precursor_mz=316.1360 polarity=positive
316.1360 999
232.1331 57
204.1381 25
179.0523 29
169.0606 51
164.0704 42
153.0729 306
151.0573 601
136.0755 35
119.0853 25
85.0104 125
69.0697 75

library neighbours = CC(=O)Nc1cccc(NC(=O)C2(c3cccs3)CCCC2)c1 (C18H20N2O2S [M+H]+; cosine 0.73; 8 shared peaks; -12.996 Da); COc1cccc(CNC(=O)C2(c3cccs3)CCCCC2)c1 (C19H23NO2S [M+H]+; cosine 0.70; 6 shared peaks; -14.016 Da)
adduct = [M+H]+
neutral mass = 315.1293
formula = C18H21NO2S
groups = amide; benzene ring; thiophene
smiles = CCOc1ccc(NC(=O)C2(c3cccs3)CCCC2)cc1
instrument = Orbitrap ID-X
collision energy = NCE 20%
